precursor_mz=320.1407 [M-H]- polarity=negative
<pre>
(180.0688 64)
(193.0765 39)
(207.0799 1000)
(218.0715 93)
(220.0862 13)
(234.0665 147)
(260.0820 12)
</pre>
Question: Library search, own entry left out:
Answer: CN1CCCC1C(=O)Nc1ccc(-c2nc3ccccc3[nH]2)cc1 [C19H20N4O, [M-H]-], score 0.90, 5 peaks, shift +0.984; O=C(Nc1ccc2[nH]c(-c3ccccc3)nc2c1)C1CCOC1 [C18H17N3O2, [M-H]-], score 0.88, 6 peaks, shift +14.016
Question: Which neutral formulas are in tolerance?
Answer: C12H24F4NO2P (-0.3 ppm), C19H19N3O2 (+0.8 ppm), C14H19F4N3O (+4.8 ppm), C13H24ClN3O4 (+7.6 ppm), C12H24N3O5P (+8.2 ppm); 35 CHNOPSFCl formulas within 10 ppm
Question: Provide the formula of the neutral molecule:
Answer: C19H19N3O2
Question: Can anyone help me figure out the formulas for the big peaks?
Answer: 234.0665 C14H8N3O-; 218.0715 C14H8N3-; 193.0765 C13H9N2-
Question: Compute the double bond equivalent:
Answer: 12
Question: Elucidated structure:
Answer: O=C(Nc1ccc2[nH]c(-c3ccccc3)nc2c1)C1CCCOC1
Question: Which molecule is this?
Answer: N-(2-phenyl-1H-1,3-benzodiazol-5-yl)oxane-3-carboxamide
Question: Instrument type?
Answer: Bruker timsTOF Pro 2
Question: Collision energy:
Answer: 60 eV
Question: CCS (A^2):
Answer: 183.8
